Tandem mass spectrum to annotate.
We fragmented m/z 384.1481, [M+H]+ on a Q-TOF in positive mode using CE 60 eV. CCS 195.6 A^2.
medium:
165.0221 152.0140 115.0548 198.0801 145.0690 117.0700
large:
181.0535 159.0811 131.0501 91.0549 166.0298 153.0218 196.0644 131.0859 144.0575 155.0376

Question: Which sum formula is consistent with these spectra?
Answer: C21H22ClN3O2
Question: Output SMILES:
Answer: CCc1oc2ccccc2c1CC(=O)N1CCC(c2ncc(Cl)cn2)CC1
